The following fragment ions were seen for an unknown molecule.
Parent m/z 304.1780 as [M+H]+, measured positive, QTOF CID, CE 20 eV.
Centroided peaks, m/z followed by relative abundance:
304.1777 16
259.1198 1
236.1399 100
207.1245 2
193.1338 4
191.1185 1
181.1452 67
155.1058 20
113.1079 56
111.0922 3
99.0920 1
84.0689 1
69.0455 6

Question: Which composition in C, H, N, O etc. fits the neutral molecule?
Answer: C15H21N5O2
Question: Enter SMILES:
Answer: CCN1CCN(C(=O)NCc2ccoc2)CC1c1ncc[nH]1
Question: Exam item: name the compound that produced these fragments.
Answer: 4-ethyl-N-[(furan-3-yl)methyl]-3-(1H-imidazol-2-yl)piperazine-1-carboxamide
